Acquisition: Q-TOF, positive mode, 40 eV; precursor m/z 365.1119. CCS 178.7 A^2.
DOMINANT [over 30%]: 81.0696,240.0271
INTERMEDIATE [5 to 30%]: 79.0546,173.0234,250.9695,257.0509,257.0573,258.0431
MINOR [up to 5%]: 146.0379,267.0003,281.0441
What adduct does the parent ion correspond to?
[M+H-CH3OH]+
Elemental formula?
C19H19F3N2O4
Q: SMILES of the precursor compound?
COC(=O)C1CCC(NC(=O)c2cc(-c3ccccc3C(F)(F)F)on2)CC1
